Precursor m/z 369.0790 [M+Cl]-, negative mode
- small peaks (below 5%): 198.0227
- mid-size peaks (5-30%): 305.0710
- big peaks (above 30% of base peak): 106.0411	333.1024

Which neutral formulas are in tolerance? C11H23FO8S (-0.5 ppm), C15H18N4O3S (-1.1 ppm), C12H19FN4O4S (-4.5 ppm); 38 CHNOPSFCl formulas within 5 ppm. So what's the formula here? C15H18N4O3S. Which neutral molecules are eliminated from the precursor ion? ClH (hydrogen chloride) to 333.1024. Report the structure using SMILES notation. CCOc1ccccc1S(=O)(=O)NCCn1ccn2nccc12. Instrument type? Orbitrap ID-X, MSn scans merged into one pseudo-MS2. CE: NCE 15/20/40/60 merged.
